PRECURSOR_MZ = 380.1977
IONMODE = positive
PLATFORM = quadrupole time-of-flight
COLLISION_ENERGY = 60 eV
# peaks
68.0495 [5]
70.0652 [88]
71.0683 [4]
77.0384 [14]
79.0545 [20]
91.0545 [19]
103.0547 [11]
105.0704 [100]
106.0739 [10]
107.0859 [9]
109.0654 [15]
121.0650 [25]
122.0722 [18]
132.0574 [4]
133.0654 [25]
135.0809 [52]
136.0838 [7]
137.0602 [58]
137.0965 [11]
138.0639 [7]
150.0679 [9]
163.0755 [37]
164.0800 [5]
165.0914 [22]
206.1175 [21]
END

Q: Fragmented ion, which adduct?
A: [M+H]+
Q: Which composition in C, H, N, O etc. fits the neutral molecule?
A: C22H25N3O3
Q: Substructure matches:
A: methoxy; tertiary amine; benzene ring
Q: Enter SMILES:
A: COc1ccc2c(c1)OCCN(C(C)c1nnc(-c3ccc(C)c(C)c3)o1)C2
Q: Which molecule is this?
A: 4-{1-[5-(3,4-dimethylphenyl)-1,3,4-oxadiazol-2-yl]ethyl}-8-methoxy-2,3,4,5-tetrahydro-1,4-benzoxazepine
